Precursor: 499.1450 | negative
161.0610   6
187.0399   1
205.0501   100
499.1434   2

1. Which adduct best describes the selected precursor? [M-H]-
2. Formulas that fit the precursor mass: C12H25F4N8O7P (+0.6 ppm), C22H28O13 (-1.4 ppm), C28H25N2O5P (+4.3 ppm), C13H31Cl2FN8O5S (+4.7 ppm); 225 CHNOPSFCl formulas within 5 ppm
3. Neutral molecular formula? C22H28O13
4. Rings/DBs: 9
5. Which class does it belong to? Carbohydrates and carbohydrate conjugates
6. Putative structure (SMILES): O=C(O)CCc1cc2ccoc2cc1OC1OC(COC2OCC(O)(CO)C2O)C(O)C(O)C1O
7. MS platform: Orbitrap ID-X
8. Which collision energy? 30% (normalized)
